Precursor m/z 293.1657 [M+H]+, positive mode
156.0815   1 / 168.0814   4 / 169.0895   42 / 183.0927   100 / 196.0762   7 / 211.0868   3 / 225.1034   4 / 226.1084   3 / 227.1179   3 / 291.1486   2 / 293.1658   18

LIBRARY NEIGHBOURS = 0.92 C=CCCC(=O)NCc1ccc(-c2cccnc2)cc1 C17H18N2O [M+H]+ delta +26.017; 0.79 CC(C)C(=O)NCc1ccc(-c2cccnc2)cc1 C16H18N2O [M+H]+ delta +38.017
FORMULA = C19H20N2O
GROUPS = amide, benzene ring, pyridine
SMILES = O=C(CC1C=CCC1)NCc1ccc(-c2cccnc2)cc1
NAME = 2-(cyclopent-2-en-1-yl)-N-{[4-(pyridin-3-yl)phenyl]methyl}acetamide
INSTRUMENT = Bruker timsTOF Pro 2
COLLISION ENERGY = 40 eV
CCS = 185.1
